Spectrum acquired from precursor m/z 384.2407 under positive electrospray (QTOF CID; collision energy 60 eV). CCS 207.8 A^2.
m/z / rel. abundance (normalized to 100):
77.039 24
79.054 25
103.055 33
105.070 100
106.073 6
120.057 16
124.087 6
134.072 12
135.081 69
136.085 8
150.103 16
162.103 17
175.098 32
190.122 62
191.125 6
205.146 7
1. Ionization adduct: [M+H]+
2. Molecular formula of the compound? C21H29N5O2
3. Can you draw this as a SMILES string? COc1ccccc1C(C)NC(=O)CN1CCN(c2cc(C3CC3)n[nH]2)CC1
